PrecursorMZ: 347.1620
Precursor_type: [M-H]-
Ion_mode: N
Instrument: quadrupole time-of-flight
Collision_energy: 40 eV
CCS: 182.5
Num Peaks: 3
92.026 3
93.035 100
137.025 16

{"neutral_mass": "348.1685", "formula": "C18H24N2O5", "smiles": "CCC(=O)N1CCCC(C(=O)NCCOc2ccc(C(=O)O)cc2)C1", "name": "4-{2-[(1-propanoylpiperidin-3-yl)formamido]ethoxy}benzoic acid"}
